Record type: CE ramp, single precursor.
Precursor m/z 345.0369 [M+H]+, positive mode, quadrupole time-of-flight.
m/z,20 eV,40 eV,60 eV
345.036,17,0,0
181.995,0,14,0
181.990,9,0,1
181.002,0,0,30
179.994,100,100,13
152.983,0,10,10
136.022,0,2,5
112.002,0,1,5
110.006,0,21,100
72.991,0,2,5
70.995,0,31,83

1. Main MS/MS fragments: 179.994 C8H6NS2+
2. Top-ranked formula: C16H12N2O3S2
3. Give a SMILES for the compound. O=C1COc2cccc(OCc3csc(-c4cccs4)n3)c2N1
